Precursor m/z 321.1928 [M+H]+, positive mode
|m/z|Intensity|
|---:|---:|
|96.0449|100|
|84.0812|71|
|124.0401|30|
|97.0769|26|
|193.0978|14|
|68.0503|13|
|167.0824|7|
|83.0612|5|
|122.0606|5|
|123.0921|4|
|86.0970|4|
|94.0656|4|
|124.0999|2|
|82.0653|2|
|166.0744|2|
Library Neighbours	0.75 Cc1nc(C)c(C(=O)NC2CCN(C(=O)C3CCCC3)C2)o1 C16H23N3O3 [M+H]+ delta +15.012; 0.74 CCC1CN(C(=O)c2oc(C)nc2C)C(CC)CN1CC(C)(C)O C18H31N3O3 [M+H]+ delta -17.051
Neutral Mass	320.1848
Formula	C16H24N4O3
Precursor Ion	C16H25N4O3+
Fragments	124.0401 C6H6NO2+; 96.0449 C5H6NO+; 84.0812 C5H10N+
Rdbe	7
Smiles	O=C(c1oc(C)nc1C)N1CCN(C2CCCCNC2=O)CC1
Instrument	Bruker timsTOF Pro 2
Collision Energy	60 eV
Ccs	182.3
